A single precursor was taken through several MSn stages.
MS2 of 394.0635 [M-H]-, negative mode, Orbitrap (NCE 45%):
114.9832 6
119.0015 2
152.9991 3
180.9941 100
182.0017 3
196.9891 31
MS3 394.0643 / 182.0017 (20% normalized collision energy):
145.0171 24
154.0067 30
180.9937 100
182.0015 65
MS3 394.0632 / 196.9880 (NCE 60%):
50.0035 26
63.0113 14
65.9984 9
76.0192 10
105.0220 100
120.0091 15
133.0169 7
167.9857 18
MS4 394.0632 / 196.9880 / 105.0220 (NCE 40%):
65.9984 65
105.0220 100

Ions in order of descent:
C17H17ClN3O4S-, minus C9H12N2O2S gives C8H5ClNO2-
Formula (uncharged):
C17H18ClN3O4S
In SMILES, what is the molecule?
c1(CN(C(C)C)S(=O)(=O)c2cc3c(cc2Cl)NC(=O)CO3)ccccn1
